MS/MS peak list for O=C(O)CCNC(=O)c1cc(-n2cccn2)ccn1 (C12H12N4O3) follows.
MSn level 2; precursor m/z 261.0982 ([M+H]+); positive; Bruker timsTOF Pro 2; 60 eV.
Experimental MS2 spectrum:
{"masses": [69.0456,75.0113,76.0190,90.0348,117.0453,143.0485,144.0561], "heights": [0.225,0.145,1.000,0.139,0.194,0.025,0.570], "ion": ["C3H5N2+","C5HN+","C5H2N+","C6H4N+","C7H5N2+","","C8H6N3+"]}
